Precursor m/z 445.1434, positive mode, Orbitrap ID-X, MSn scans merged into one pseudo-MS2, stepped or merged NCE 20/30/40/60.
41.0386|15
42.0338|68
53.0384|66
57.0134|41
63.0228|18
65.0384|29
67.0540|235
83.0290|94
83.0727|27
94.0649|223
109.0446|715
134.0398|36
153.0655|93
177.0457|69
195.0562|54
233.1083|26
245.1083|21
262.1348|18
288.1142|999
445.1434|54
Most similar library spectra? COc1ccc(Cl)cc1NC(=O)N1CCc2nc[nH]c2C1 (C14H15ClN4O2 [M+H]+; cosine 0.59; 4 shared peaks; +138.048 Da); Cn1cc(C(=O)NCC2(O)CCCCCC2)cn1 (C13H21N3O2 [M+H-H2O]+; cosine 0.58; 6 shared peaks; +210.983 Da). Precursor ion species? [M+H]+. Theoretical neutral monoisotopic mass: 444.1364. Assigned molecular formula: C22H22ClFN4O3. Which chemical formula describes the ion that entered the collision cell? C22H23ClFN4O3+. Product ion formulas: 288.1142 C15H15FN3O2+, 177.0457 C9H6FN2O+, 109.0446 C7H6F+, 94.0649 C6H8N+, 67.0540 C5H7+, 53.0384 C4H5+, 42.0338 C2H4N+. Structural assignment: COc1ccc(Cl)cc1NC(=O)N1CCCC(c2nnc(Cc3ccc(F)cc3)o2)C1.
